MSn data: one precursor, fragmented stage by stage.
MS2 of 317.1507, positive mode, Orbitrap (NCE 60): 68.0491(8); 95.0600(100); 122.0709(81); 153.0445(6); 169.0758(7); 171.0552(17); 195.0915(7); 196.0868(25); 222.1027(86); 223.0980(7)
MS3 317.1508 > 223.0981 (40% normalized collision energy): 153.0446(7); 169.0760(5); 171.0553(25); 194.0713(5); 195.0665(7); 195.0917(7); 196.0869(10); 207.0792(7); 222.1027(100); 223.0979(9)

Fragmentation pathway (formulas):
C18H17N6+ -(C5H6N2)-> C13H11N4+
Adduct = [M+H]+
Formula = C18H16N6
Smiles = N#Cc1cc2ccccc2nc1N1CCN(c2ccncn2)CC1
